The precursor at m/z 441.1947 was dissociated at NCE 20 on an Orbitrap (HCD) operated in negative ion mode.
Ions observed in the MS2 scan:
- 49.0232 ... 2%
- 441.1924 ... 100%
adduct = [M-H]-
formula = C23H27FN4O4
smiles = Cc1[nH]c(C=C2C(=O)Nc3ccc(F)cc32)c(C)c1C(=O)NCC(O)CN1CCOCC1
